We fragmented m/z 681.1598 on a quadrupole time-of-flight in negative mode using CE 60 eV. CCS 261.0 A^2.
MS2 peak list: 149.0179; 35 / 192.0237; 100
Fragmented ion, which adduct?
[2M-H]-
Formula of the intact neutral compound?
C17H15N3O3S
Assign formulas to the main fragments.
192.0237 C8H6N3OS-, 149.0179 C7H5N2S-
Anyone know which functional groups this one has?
carboxylic acid, amide, benzene ring, thiophene, pyrazole
Identify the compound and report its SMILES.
O=C(NCC(C(=O)O)c1ccccc1)c1cc(-c2cccs2)[nH]n1
